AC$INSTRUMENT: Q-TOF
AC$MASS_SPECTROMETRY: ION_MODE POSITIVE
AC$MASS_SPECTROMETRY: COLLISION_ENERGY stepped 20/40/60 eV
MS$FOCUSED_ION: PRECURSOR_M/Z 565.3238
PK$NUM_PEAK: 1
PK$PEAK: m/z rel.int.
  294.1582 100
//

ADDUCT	[2M+Na]+
FORMULA	C16H21N3O
RDBE	8
